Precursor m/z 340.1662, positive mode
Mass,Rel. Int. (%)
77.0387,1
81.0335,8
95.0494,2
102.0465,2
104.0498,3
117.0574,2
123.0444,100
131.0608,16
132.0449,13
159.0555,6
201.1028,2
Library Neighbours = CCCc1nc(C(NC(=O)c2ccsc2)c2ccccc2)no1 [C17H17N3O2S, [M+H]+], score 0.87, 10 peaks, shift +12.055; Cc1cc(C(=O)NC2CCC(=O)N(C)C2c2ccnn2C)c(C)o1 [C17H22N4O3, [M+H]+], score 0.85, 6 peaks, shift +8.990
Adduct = [M+H]+
Formula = C19H21N3O3
Fragments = 159.0555 C9H7N2O+; 132.0449 C8H6NO+; 131.0608 C8H7N2+; 123.0444 C7H7O2+; 81.0335 C5H5O+
Smiles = n1oc(CCC)nc1C(NC(=O)c1cc(C)oc1C)c1ccccc1
Name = 2,5-dimethyl-N-[phenyl(5-propyl-1,2,4-oxadiazol-3-yl)methyl]furan-3-carboxamide
Instrument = Bruker timsTOF Pro 2
Collision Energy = 40 eV
Ccs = 184.3
